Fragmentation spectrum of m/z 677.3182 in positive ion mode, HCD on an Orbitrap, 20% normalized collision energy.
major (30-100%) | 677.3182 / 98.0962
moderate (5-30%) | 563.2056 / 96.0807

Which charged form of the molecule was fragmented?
[M+H]+
Molecule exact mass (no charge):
676.3097
Which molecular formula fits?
C35H39F3N8O3
Determine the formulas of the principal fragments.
98.0962 C6H12N+, 96.0807 C6H10N+
Neutral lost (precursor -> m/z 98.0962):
C29H28F3N7O3
Molecular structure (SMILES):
CCc1cccc(CC)c1NC(=O)c1nn(C)c2c1CCc1cnc(Nc3ccc(C(=O)NC4CCN(C)CC4)cc3OC(F)(F)F)nc1-2
What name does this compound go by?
NMS-P715
